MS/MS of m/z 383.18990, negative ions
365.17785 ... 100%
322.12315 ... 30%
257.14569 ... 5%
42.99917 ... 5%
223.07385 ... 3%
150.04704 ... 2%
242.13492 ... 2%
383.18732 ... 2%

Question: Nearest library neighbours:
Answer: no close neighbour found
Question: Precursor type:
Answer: [M-H]-
Question: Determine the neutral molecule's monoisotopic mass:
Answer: 384.1969
Question: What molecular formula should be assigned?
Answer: C19H25BN4O4
Question: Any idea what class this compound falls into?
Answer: Amino acids, peptides, and analogues
Question: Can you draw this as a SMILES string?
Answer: CC(C)CC(NC(=O)C(Cc1ccccc1)NC(=O)c1cnccn1)B(O)O
Question: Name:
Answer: Bortezomib
Question: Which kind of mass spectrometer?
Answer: Orbitrap ID-X
Question: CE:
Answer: NCE 20
